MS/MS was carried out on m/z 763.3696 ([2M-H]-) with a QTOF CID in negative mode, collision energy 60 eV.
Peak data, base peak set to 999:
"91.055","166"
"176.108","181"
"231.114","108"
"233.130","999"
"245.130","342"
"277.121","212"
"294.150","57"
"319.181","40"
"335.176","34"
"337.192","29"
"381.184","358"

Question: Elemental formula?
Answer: C22H26N2O4
Question: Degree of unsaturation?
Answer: 11
Question: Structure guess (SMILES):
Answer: O=C(O)CN(CCc1ccccc1)C(=O)c1ccc(CN2CCOCC2)cc1
